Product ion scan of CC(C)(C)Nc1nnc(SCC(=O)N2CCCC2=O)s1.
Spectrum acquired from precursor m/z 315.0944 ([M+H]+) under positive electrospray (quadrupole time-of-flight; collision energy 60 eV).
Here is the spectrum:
98.0351:100 126.0551:63[C6H8NO2+] 173.9796:31[C4H4N3OS2+] 70.0655:25[C4H8N+] 87.0012:11[C2H3N2S+] 86.0603:11[C4H8NO+] 70.0402:11 102.0124:6[C2H4N3S+] 145.9850:6[C3H4N3S2+] 132.9773:4 131.9691:3[C2H2N3S2+] 68.0500:2[C4H6N+]
Collision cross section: 173.4
